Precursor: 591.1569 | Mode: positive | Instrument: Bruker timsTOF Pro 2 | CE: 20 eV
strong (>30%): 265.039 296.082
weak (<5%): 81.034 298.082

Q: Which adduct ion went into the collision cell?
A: [2M+H]+
Q: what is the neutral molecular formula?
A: C11H13N5O3S
Q: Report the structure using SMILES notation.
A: CNC(=O)NC(=O)CSc1nncn1Cc1ccco1
